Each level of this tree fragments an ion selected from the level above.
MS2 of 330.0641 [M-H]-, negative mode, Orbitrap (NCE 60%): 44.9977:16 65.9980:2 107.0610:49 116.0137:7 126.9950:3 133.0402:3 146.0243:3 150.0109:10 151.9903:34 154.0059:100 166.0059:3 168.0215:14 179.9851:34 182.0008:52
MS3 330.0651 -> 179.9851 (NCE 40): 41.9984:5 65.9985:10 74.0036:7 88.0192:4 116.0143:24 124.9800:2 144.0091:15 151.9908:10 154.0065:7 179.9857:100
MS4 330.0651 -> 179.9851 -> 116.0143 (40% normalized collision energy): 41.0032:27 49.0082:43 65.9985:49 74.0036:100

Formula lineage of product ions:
C16H13ClN3O3- -(C8H10N2O)-> C8H3ClNO2- -(CHClO)-> C7H2NO-
{"formula": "C16H14ClN3O3", "smiles": "Cc1ccncc1NC(=O)CN1C(=O)COc2ccc(Cl)cc21", "name": "2-(6-chloro-3-oxo-2,3-dihydro-4H-1,4-benzoxazin-4-yl)-N-(4-methylpyridin-3-yl)acetamide"}
